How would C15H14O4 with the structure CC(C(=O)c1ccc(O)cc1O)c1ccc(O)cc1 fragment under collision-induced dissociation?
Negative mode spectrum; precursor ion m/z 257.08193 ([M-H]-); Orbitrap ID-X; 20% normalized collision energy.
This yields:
109.02895 0.09 C6H5O2-
239.07045 0.02 C15H11O3-
257.08093 1.00 C15H13O4-
